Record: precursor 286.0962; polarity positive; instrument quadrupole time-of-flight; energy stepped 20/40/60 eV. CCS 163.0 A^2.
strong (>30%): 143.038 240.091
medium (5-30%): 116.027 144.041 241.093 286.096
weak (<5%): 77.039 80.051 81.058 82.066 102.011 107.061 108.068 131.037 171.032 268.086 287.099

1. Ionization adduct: [M+H]+
2. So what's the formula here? C12H16ClN3O3
3. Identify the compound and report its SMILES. Cc1nn(CC(=O)NC2(C(=O)O)CCC2)c(C)c1Cl
4. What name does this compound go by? 1-[2-(4-chloro-3,5-dimethyl-1H-pyrazol-1-yl)acetamido]cyclobutane-1-carboxylic acid
